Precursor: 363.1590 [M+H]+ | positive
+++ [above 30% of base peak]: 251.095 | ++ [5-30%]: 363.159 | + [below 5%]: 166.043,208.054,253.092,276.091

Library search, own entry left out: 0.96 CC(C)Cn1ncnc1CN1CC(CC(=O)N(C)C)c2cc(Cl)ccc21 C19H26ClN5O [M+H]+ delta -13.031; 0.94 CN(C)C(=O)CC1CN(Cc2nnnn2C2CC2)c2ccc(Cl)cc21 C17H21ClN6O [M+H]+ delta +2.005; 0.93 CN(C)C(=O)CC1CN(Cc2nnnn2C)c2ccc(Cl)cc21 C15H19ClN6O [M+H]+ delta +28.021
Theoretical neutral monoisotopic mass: 362.1510
Suggest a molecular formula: C18H23ClN4O2
Number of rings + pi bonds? 9
Elucidated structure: CC(C)c1nnc(CN2CC(CC(=O)N(C)C)c3cc(Cl)ccc32)o1
Molecule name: 2-(5-chloro-1-{[5-(propan-2-yl)-1,3,4-oxadiazol-2-yl]methyl}-2,3-dihydro-1H-indol-3-yl)-N,N-dimethylacetamide
Instrument: Bruker timsTOF Pro 2
CE: 20 eV
CCS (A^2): 184.7
